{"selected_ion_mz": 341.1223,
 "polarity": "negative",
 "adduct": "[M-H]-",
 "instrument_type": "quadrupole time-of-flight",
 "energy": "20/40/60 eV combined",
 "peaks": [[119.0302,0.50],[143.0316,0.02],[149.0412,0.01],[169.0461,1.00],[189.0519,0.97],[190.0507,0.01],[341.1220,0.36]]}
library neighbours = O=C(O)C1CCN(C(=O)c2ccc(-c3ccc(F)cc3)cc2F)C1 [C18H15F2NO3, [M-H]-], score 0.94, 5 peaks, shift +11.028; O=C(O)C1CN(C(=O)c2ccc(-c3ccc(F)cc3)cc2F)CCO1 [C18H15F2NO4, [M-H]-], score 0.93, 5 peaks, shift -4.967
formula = C18H16F2N4O
fragments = 189.0519 C12H7F2-, 169.0461 C12H6F-
smiles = Cc1nnc(CNC(=O)c2ccc(-c3ccc(F)cc3)cc2F)n1C
